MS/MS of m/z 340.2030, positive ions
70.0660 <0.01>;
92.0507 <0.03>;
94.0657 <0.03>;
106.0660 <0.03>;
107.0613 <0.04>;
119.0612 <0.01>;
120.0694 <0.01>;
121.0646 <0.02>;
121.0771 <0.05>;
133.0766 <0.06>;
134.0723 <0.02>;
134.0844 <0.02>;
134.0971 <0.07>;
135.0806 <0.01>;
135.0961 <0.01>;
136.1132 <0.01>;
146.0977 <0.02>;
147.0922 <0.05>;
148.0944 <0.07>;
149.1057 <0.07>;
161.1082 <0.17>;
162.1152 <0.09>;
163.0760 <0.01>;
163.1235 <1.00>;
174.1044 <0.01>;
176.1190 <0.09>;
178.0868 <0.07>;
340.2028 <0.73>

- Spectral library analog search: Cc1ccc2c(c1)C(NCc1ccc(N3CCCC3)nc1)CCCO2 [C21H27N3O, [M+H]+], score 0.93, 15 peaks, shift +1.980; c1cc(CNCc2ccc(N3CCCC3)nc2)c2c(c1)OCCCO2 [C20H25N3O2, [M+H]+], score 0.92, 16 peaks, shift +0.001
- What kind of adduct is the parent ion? [M+H]+
- Which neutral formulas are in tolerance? C20H25N3O2 (+3.1 ppm), C12H29N5O4S (+5.0 ppm), C16H31ClFNO3 (-5.7 ppm), C17H26F5N (-8.3 ppm); 27 CHNOPSFCl formulas within 10 ppm
- Proposed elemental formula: C20H25N3O2
- Present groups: methoxy; secondary amine; benzene ring; pyridine; pyrrolidine
- Give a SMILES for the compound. C1CCN(c2ccc(CNC3CCOc4cc(OC)ccc43)cn2)C1
- Instrument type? Bruker timsTOF Pro 2
- Collision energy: stepped 20/40/60 eV
- Collision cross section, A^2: 176.1
